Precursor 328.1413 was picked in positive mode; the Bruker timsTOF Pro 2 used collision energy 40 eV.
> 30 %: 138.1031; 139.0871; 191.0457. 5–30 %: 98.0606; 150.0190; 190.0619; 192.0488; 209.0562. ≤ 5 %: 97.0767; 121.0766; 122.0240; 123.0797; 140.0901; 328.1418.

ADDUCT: [M+H]+
CANDIDATE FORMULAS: C8H19ClFN9O2 (+1.8 ppm), C16H17N5O3 (+2.7 ppm), C13H21ClF3N3O (+4.6 ppm); 41 CHNOPSFCl formulas within 10 ppm
FORMULA: C16H17N5O3
FRAGMENTS: 191.0457 C9H7N2O3+; 190.0619 C9H8N3O2+; 138.1031 C7H12N3+
SMILES: O=C(Nc1cc(CC)nc(C)n1)c1c(C)oc2ncn(C)c(=O)c12
